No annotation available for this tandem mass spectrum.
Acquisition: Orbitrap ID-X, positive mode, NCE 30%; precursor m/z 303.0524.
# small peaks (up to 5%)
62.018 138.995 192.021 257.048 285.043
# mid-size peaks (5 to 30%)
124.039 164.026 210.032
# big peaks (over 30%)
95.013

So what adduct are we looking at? [M+H]+
Molecular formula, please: C15H11ClN2O3
In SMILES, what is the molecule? O=C(NCc1cc(-c2ccc(Cl)cc2)on1)c1ccco1
